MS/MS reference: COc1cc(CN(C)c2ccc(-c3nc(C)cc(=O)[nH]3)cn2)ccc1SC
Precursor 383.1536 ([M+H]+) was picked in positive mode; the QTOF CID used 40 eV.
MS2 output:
151.022, 33 <C8H7OS+> / 152.030, 83 / 167.053, 999 <C9H11OS+> / 169.050, 58 <C9H5N4+> /
215.094, 29 <C11H11N4O+> / 229.109, 37 <C12H13N4O+> / 383.154, 21 <C20H23N4O2S+>
Ion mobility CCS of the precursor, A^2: 197.3
